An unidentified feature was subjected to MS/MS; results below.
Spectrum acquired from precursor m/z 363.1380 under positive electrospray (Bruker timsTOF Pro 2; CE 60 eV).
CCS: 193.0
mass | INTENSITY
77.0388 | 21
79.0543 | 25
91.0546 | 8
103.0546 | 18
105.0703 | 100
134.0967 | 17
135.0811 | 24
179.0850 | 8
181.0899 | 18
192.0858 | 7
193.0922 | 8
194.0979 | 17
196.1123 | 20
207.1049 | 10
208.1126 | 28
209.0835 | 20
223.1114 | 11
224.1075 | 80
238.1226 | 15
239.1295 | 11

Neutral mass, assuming [M+H]+: 363.1380 - 1.0073 = 362.1307 Da.
Accurate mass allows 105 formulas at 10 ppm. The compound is C18H22N2O4S (+1.9 ppm, 9 rings plus double bonds).
Diagnostic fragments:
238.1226 C16H16NO+, loss of C2H7NO3S
135.0811 C9H11O+, loss of C9H12N2O3S
134.0967 C9H12N+, loss of C9H11NO4S
105.0703 C8H9+, loss of C10H14N2O4S
103.0546 C8H7+, loss of C10H16N2O4S
79.0543 C6H7+, loss of C12H16N2O4S
77.0388 C6H5+, loss of C12H18N2O4S; phenyl
Formula C18H22N2O4S - structure COc1ccc(C)cc1CC(=O)Nc1cc(S(N)(=O)=O)cc(C)c1C.
